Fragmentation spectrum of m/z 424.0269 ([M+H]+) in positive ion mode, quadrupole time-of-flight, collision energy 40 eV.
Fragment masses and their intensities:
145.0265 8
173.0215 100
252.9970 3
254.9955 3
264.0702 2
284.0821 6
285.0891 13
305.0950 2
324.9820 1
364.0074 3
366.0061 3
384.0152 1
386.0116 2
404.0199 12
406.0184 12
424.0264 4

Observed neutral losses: FH (hydrogen fluoride) to 404.0199
Deduce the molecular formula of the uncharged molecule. C18H13BrF3N3O
Suggested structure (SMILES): Cc1cc(NC(=O)c2ccccc2C(F)(F)F)n(-c2cccc(Br)c2)n1
